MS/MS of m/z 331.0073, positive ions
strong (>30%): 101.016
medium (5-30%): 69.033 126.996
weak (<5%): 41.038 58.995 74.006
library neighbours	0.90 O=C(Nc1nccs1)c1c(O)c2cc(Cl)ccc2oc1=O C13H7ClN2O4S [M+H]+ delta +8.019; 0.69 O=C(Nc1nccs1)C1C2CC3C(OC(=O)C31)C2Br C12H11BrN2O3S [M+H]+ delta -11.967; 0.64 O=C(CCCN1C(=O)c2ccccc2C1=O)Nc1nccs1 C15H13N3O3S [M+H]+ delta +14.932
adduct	[M+H]+
formula	C13H12Cl2N2O2S
fragments	126.996 C4H3N2OS+, 101.016 C3H5N2S+, 69.033 C4H5O+
smiles	O=C(CCCOc1ccc(Cl)cc1Cl)Nc1nccs1
name	4-(2,4-dichlorophenoxy)-N-(1,3-thiazol-2-yl)butanamide
instrument	Orbitrap ID-X
collision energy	NCE 60%
